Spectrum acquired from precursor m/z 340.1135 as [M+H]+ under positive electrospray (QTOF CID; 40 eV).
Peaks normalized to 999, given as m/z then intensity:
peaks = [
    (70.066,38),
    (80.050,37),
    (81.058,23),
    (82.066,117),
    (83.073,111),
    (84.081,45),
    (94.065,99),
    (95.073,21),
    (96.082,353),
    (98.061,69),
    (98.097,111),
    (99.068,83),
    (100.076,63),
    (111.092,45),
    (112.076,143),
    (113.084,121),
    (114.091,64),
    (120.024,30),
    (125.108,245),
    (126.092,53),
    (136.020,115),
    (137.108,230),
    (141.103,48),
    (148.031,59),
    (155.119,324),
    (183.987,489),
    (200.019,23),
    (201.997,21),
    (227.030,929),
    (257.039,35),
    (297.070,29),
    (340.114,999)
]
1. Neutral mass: 339.1053
2. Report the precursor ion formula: C15H19FN3O3S+
3. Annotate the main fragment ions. 227.030 C9H8FN2O2S+; 183.987 C7H3FNO2S+; 155.119 C8H15N2O+; 125.108 C7H13N2+; 113.084 C6H11NO+; 112.076 C6H10NO+; 96.082 C6H10N+; 82.066 C5H8N+
4. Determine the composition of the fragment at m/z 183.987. C7H3FNO2S+
5. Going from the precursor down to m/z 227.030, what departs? C6H11NO
6. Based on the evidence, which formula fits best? C15H18FN3O3S
7. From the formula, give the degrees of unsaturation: 8
8. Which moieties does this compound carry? tertiary amine, nitrile, sulfonamide, benzene ring, piperidine, morpholine, aryl fluoride
9. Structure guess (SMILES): CN1CCC2OCCN(S(=O)(=O)c3ccc(F)cc3C#N)C2C1
10. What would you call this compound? 5-fluoro-2-({6-methyl-octahydro-2H-pyrido[4,3-b][1,4]oxazin-4-yl}sulfonyl)benzonitrile
